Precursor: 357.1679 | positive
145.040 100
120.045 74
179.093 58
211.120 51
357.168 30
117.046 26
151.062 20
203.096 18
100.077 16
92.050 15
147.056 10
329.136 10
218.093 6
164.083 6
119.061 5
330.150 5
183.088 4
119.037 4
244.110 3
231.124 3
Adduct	[M+H]+
Candidate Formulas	C17H20N6O3 (+2.6 ppm), C9H21F5N6O3 (+3.1 ppm), C13H28N2O7S (-3.1 ppm), C12H26F2N6S2 (-6.2 ppm), C15H30Cl2N2O3 (-7.7 ppm); 65 CHNOPSFCl formulas within 10 ppm
Formula	C17H20N6O3
Smiles	CCn1c(C2CC(OC)CN2C(=O)c2ccc3cncn3c2)n[nH]c1=O
Instrument	Bruker timsTOF Pro 2
Collision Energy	40 eV
Ccs	180.8
